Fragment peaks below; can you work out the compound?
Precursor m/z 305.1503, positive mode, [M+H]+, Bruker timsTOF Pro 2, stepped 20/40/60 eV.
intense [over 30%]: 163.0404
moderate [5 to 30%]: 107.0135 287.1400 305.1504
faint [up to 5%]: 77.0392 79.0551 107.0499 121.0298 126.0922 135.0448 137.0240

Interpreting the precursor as [M+H]+ gives M = 305.1503 - 1.0073, i.e. 304.1430 Da.
Tolerance 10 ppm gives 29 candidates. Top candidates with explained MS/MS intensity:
C9H20N8O2S +0.1 ppm, 100%
C16H20N2O4 +2.4 ppm, 100%
C11H21ClN6O2 +5.2 ppm, 87%
Equal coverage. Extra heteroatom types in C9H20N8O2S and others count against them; C16H20N2O4 stands (+2.4 ppm, RDBE 8).
Identify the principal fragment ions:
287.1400 C16H19N2O3+, loss of water (H2O)
163.0404 C9H7O3+, loss of C7H14N2O
107.0499 C7H7O+, loss of C9H14N2O3
107.0135 C6H3O2+, loss of C10H18N2O2
Each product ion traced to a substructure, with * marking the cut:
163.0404 *C(=O)c1cccc2c1OCCO2
Everything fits c12c(cccc1C(=O)NCC1CCN(C)C(=O)C1)OCCO2, a C16H20N2O4 molecule.
